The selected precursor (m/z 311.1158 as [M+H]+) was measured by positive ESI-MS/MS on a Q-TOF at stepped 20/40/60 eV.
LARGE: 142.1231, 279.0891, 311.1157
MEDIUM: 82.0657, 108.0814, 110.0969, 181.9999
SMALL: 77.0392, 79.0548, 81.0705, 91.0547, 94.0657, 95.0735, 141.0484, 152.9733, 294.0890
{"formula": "C11H17F3N4OS", "smiles": "COCC1(CNc2nnc(C(F)(F)F)s2)CCNCC1"}
